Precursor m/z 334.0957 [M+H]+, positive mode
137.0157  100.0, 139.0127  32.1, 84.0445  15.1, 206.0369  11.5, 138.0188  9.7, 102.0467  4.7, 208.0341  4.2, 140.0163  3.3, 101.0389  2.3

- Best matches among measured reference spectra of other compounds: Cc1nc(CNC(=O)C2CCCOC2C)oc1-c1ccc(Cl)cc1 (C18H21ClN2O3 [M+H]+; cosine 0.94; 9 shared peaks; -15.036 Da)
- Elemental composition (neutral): C16H16ClN3O3
- Precursor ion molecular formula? C16H17ClN3O3+
- Write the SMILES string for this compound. Cc1nc(CNC(=O)C2CCC(=O)N2)oc1-c1ccc(Cl)cc1
- MS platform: Bruker timsTOF Pro 2
- Energy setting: 40 eV
- Collision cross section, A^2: 186.5
